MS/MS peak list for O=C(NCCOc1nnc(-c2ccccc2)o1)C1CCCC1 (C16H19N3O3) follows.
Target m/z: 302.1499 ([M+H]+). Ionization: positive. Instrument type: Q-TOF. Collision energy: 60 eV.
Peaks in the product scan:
    67.055 (0.04) (C5H7+)
    69.070 (1.00) (C5H9+)
    77.039 (0.48) (C6H5+)
    91.054 (0.02)
    104.050 (0.15)
    105.034 (0.29)
    140.109 (0.02) (C8H14NO+)
    145.077 (0.02) (C9H9N2+)
